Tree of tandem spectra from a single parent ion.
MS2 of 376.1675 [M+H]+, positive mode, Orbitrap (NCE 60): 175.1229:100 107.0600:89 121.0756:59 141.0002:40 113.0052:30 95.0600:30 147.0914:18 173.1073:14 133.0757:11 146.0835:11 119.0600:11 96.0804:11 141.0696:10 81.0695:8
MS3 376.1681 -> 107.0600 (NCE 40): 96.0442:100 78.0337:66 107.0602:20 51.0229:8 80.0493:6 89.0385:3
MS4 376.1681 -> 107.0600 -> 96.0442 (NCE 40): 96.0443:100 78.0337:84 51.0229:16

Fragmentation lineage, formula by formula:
C19H26N3O3S+ -(C13H19NO3S)-> C6H7N2+
Question: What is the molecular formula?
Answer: C19H25N3O3S
Question: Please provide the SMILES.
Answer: CCOc1ccccc1S(=O)(=O)NCC1CCN(c2ccccn2)CC1
